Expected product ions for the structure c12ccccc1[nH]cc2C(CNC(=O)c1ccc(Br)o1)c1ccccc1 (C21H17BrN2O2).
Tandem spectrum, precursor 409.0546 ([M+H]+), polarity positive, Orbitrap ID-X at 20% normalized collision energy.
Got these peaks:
mz,intensity
146.0598,2
172.9234,12
212.0704,2
220.1119,100
248.9906,2
291.9965,54
